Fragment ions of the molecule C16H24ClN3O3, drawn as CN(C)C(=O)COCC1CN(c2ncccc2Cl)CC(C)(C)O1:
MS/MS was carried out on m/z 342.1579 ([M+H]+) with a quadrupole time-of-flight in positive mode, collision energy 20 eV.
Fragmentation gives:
270.1009 (100), 342.1586 (50), 167.0375 (8), 324.1482 (5), 239.0952 (5), 142.0867 (4), 86.0606 (3), 141.0218 (3)
Ion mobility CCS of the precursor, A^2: 175.4
